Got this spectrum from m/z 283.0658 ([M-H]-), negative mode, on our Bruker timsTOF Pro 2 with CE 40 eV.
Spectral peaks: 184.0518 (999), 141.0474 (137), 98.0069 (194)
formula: C14H12N4OS
name: N-[3-(1H-imidazol-2-yl)phenyl]-2-methyl-1,3-thiazole-4-carboxamide
smiles: c1c[nH]c(-c2cccc(NC(=O)c3csc(C)n3)c2)n1
